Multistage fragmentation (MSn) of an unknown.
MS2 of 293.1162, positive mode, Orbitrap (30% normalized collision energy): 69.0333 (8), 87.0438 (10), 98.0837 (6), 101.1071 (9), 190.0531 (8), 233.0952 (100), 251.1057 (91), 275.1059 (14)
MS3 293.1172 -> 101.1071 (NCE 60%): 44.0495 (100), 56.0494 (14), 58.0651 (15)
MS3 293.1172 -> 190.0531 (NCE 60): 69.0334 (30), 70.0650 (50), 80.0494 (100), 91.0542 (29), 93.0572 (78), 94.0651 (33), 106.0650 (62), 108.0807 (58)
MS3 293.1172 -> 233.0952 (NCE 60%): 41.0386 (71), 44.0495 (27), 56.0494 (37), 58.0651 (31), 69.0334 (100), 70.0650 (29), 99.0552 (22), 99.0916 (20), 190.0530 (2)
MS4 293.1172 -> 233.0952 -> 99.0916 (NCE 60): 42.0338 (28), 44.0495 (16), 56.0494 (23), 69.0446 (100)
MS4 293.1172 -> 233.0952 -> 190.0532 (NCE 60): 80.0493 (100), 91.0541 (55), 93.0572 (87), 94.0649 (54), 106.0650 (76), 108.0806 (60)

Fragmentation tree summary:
C11H21N2O5S+ -(C6H8O5S)-> C5H13N2+
C11H21N2O5S+ -(C4H9NO2)-> C7H12NO3S+
C11H21N2O5S+ -(C2H4O2)-> C9H17N2O3S+ -(C4H6O3S)-> C5H11N2+
C11H21N2O5S+ -(C2H4O2)-> C9H17N2O3S+ -(C2H5N)-> C7H12NO3S+
Precursor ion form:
[M+H]+
Neutral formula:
C11H20N2O5S
Annotated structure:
N1(C(C)=O)CCCN(S(=O)(=O)CCCC(=O)O)CC1
